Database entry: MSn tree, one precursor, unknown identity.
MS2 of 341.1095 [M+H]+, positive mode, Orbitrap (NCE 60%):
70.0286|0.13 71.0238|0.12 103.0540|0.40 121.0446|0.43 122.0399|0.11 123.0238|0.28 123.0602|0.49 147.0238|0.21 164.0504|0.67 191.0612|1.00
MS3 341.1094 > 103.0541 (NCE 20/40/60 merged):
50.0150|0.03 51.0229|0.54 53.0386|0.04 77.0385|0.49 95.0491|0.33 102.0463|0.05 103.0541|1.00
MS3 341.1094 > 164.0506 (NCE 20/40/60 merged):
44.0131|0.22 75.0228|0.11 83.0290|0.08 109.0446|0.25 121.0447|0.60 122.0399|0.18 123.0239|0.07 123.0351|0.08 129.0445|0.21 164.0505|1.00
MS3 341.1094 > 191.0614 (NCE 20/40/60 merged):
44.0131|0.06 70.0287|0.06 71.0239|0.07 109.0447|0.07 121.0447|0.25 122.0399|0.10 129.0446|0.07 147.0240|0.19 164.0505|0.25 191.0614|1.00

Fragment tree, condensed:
C19H15F2N2O2+ -(C11H8F2N2O2)-> C8H7+
C19H15F2N2O2+ -(C9H7FO)-> C10H8FN2O+
Elemental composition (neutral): C19H14F2N2O2
Molecular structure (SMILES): CC(C(=O)c1ccc(F)cc1)n1cnc(-c2ccc(F)cc2)cc1=O
